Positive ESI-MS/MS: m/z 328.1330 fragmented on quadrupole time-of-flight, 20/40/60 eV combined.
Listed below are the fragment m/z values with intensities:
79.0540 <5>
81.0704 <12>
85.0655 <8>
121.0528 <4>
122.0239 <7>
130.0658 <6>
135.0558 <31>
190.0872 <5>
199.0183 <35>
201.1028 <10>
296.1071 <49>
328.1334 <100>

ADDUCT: [M+H]+
FORMULA: C14H21N3O4S
SMILES: CNS(=O)(=O)c1ccc(C(=O)NC(C)C(OC)C2CC2)cn1
NAME: N-(1-cyclopropyl-1-methoxypropan-2-yl)-6-(methylsulfamoyl)pyridine-3-carboxamide
